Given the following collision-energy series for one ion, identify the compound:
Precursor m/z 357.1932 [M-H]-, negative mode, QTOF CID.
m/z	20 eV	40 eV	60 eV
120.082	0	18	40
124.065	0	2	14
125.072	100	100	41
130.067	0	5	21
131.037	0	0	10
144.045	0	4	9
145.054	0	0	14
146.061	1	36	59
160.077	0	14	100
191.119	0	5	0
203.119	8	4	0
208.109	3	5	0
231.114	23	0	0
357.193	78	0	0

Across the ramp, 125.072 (C6H9N2O-) is the base peak at the low end and 160.077 (C10H10NO-) at the high end.
fragments	231.114 C13H15N2O2-; 160.077 C10H10NO-; 146.061 C9H8NO-; 130.067 C9H8N-; 125.072 C6H9N2O-; 124.065 C6H8N2O-; 120.082 C8H10N-
formula	C19H26N4O3
name	2-({[(2-ethylphenyl)carbamoyl]methyl}(methyl)amino)-N-[3-(propan-2-yl)-1,2-oxazol-5-yl]acetamide
smiles	CCc1ccccc1NC(=O)CN(C)CC(=O)Nc1cc(C(C)C)no1
